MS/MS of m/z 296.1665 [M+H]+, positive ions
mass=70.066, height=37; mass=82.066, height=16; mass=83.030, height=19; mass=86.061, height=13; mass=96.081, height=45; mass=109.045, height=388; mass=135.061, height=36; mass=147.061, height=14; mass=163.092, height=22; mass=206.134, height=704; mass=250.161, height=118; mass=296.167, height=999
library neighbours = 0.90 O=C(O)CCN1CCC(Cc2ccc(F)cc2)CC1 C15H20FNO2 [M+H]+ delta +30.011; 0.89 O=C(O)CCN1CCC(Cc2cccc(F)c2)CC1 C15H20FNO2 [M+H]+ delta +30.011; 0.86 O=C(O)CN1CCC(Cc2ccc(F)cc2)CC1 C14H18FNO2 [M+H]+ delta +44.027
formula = C16H22FNO3
diagnostic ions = 109.045 = fluorobenzyl
smiles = CC(O)(CN1CCC(Cc2ccc(F)cc2)CC1)C(=O)O
instrument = Bruker timsTOF Pro 2
collision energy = stepped 20/40/60 eV
ccs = 172.9
